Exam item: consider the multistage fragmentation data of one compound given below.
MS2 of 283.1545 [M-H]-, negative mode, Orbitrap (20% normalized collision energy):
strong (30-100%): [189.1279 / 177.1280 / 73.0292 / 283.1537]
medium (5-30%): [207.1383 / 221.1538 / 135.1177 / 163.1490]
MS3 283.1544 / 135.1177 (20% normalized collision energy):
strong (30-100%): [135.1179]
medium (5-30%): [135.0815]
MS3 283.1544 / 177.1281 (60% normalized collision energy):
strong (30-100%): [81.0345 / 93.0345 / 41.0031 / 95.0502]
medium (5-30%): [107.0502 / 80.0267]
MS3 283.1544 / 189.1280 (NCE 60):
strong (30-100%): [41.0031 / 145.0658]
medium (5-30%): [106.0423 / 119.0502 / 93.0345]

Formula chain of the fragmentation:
C15H23O5-, minus C5H8O5 gives C10H15-
C15H23O5-, minus C3H6O4 gives C12H17O-
C15H23O5-, minus C2H6O4 gives C13H17O-
formula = C15H24O5
smiles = CCCC=CC=CC(CCC(=O)OC)C(CO)C(=O)O
